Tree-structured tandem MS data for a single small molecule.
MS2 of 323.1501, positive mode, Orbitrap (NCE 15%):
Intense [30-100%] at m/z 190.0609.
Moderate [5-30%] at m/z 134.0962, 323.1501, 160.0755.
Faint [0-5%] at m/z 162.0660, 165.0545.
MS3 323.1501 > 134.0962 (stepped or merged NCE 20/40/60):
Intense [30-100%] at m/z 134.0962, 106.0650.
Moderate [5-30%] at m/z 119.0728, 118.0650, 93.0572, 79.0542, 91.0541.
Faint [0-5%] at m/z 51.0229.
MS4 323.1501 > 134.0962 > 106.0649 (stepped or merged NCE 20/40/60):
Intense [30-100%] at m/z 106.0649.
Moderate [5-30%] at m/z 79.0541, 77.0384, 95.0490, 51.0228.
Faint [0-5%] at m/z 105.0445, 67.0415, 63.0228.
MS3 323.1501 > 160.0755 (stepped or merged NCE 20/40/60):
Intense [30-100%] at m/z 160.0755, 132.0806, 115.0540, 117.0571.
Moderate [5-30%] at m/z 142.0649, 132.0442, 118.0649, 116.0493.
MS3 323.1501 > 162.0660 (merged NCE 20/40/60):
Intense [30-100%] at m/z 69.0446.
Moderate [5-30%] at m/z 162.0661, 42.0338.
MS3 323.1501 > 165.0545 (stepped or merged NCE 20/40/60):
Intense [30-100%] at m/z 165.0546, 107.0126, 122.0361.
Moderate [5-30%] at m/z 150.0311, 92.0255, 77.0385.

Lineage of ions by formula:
C18H19N4O2+ -(C9H7N3O2)-> C9H12N+ -(C2H4)-> C7H8N+
C18H19N4O2+ -(C8H9N3O)-> C10H10NO+
C18H19N4O2+ -(C10H11NO)-> C8H8N3O+
Identify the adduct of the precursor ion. [M+H]+
Identify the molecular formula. C18H18N4O2
Annotation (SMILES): Cc1nc(Cn2cccc2C(=O)N2c3ccccc3CC2C)no1
Identity: 2-METHYL-1-{1-[(5-METHYL-1,2,4-OXADIAZOL-3-YL)METHYL]-1H-PYRROLE-2-CARBONYL}-2,3-DIHYDRO-1H-INDOLE
